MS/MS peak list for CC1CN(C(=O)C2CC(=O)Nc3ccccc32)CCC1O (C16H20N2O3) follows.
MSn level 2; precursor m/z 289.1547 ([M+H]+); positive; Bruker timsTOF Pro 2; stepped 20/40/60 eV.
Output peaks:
High, >30%	128.051, 146.061, 289.156
Mid, 5-30%	98.097, 101.039, 116.108, 271.145
Low, <5%	91.055, 118.066
Collision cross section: 166.1
